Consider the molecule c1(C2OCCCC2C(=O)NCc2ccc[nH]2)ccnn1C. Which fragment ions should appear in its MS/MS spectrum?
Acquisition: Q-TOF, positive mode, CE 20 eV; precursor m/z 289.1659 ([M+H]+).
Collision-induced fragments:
Ion m/z;Rel. Int.
80.050;122
128.071;38
138.067;31
147.092;20
167.118;102
193.098;83
210.124;999
289.166;45
Collision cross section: 159.4
